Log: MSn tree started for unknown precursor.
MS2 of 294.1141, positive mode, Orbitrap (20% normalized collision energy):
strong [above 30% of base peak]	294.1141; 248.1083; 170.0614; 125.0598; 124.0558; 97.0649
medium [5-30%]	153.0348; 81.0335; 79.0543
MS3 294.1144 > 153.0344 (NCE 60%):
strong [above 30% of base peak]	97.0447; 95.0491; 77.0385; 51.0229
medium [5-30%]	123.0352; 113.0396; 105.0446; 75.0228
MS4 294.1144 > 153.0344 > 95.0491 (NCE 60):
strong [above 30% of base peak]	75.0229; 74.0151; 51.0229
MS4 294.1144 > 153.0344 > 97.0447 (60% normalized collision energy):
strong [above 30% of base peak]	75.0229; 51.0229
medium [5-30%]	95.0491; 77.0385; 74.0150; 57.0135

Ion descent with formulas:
C15H17FNO4+ -(C7H11NO2)-> C8H6FO2+ -(C2O2)-> C6H6F+
ADDUCT	[M+H]+
FORMULA	C15H16FNO4
SMILES	O=C(O)C(NC(=O)C1CC2CCC1O2)c1ccccc1F
